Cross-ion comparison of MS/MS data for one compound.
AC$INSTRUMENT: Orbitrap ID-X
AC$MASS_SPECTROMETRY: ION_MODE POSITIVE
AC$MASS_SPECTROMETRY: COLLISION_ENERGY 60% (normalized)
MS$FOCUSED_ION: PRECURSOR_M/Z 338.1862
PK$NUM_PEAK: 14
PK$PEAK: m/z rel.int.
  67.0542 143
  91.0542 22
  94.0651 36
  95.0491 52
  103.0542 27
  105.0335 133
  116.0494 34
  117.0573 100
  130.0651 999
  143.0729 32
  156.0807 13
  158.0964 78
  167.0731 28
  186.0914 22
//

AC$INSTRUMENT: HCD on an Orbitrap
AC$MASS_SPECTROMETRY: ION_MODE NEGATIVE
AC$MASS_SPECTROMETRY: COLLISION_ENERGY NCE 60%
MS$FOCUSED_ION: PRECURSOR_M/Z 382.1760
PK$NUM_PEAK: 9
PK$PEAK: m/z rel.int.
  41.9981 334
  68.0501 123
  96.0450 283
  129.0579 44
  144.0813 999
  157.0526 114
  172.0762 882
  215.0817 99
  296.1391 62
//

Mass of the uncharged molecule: 337.1789 from 338.1862 as [M+H]+; 337.1778 from 382.1760 as [M+HCOO]-.
FORMULA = C20H23N3O2
FRAGMENTS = from the [M+HCOO]- precursor, 172.0762 C11H10NO-, 144.0813 C10H10N-, 96.0450 C5H6NO-, 68.0501 C4H6N-, 41.9981 CNO-
SMILES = CN(CCCc1cc(-c2ccccc2)no1)C(=O)C1(C#N)CCCC1
